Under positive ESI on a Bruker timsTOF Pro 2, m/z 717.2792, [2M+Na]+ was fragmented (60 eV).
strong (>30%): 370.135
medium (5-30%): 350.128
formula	C18H19F2N3O2
rdbe	10
